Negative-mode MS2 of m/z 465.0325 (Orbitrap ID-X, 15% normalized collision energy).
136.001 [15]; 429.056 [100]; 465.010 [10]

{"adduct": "[M+Cl]-", "formula": "C18H17F3N2O3S2", "fragments": "429.056 C18H16F3N2O3S2-, 136.001 C4HF3NO-", "rdbe": "10", "smiles": "Cc1sc(-c2cc(C(F)(F)F)on2)cc1S(=O)(=O)NCC(C)c1ccccc1", "name": "2-methyl-N-(2-phenylpropyl)-5-[5-(trifluoromethyl)-1,2-oxazol-3-yl]thiophene-3-sulfonamide"}
